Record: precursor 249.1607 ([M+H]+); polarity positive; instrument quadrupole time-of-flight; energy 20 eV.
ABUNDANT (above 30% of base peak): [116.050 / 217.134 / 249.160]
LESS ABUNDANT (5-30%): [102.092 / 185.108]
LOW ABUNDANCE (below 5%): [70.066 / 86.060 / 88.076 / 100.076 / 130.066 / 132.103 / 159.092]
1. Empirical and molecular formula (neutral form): C14H20N2O2
2. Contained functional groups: methoxy, tertiary amine, nitrile, benzene ring
3. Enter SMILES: COCCN(CCOC)Cc1cccc(C#N)c1
